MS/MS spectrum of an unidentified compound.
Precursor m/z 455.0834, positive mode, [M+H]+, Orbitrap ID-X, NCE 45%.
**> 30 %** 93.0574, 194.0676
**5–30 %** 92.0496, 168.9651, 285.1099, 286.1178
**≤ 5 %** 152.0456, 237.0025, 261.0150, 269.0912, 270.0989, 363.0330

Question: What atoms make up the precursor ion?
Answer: C20H20BrN6O2+
Question: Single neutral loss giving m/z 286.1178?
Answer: C7H6Br
Question: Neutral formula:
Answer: C20H19BrN6O2
Question: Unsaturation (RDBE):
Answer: 14
Question: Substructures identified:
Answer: aniline nitrogen; benzene ring; pyridine; imidazole; pyrimidine; aryl bromide
Question: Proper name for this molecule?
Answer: 7-[(3-bromophenyl)methyl]-1,3-dimethyl-8-(3-pyridinylmethylamino)purine-2,6-dione
Question: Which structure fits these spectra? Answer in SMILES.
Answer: Cn1c(=O)c2c(nc(NCc3cccnc3)n2Cc2cccc(Br)c2)n(C)c1=O
